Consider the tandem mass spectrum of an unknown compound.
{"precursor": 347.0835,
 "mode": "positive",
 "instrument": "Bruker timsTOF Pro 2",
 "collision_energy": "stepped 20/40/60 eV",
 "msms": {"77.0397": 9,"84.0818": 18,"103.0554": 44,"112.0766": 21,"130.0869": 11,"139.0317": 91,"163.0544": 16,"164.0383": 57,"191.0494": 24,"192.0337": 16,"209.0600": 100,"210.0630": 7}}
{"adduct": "[M+H]+", "formula": "C14H19ClN2O4S", "name": "1-{[(1R)-1-(3-chlorophenyl)ethyl]sulfamoyl}piperidine-4-carboxylic acid", "smiles": "CC(NS(=O)(=O)N1CCC(C(=O)O)CC1)c1cccc(Cl)c1"}
